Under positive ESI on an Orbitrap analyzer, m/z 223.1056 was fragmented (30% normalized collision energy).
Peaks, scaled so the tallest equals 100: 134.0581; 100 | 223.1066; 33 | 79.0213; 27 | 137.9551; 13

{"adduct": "[M+Na]+", "formula": "C9H16N2O3", "groups": "carboxylic acid; urea; piperidine", "smiles": "CN(C)C(=O)N1CCCC(C(=O)O)C1"}
